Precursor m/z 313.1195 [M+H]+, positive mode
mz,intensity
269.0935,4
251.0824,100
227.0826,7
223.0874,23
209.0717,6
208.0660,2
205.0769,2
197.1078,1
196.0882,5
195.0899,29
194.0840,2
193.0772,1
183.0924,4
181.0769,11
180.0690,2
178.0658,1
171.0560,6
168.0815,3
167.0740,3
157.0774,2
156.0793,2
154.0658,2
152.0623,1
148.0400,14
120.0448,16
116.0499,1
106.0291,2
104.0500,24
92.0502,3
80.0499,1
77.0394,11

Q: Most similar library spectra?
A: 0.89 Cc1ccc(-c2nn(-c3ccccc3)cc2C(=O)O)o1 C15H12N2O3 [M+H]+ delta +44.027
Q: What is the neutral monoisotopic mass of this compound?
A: 312.1110
Q: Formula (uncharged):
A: C17H16N2O4
Q: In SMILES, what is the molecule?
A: Cc1ccc(-c2nn(-c3ccccc3)cc2C(=O)OCCO)o1
Q: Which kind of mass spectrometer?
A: Bruker timsTOF Pro 2
Q: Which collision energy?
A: 40 eV
Q: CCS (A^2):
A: 176.0
